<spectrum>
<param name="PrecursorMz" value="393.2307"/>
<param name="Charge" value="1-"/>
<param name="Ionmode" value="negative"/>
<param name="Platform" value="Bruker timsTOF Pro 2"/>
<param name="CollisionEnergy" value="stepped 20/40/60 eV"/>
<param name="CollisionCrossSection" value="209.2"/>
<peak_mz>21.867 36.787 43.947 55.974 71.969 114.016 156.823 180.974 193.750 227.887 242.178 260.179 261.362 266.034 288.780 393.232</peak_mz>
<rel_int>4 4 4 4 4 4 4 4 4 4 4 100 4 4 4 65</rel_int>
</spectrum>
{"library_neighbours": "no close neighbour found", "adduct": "[M-H]-", "formula": "C23H30N4O2", "groups": "amide, piperidine", "smiles": "CN(CC1CCCN(C(=O)c2[nH]ccc2C2CC2)C1)C(=O)c1[nH]ccc1C1CC1"}
